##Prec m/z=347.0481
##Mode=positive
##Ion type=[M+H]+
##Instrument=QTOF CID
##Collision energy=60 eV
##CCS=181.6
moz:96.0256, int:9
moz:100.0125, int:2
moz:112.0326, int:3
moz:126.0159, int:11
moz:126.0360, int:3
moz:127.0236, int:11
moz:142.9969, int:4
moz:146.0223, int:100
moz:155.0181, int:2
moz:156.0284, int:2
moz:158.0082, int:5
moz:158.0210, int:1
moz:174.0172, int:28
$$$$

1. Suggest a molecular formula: C14H10F4N2O2S
2. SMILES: CS(=O)c1ccc(NC(=O)c2ccc(C(F)(F)F)nc2)cc1F
